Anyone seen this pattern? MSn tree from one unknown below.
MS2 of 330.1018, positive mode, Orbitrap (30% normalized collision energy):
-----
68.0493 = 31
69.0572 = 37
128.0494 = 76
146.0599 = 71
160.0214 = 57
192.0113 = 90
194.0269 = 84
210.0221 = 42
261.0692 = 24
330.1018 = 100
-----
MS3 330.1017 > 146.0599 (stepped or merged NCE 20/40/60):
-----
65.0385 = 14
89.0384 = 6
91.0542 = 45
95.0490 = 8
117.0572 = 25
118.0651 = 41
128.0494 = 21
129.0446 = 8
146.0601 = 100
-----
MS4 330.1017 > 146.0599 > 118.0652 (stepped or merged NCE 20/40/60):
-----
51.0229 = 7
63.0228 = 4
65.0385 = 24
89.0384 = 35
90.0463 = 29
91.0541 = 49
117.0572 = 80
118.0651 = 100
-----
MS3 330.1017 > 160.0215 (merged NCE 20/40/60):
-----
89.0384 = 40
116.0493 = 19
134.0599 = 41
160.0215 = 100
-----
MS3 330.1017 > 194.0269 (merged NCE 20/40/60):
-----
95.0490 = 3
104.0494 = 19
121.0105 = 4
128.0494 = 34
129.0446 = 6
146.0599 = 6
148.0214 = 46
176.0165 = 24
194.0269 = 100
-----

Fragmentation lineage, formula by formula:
C15H16N5O2S+ -(C6H8N4)-> C9H8NO2S+
ADDUCT	[M+H]+
FORMULA	C15H15N5O2S
SMILES	O=S(=O)(c1cccc2cccnc12)N1CCC(n2ccnn2)C1
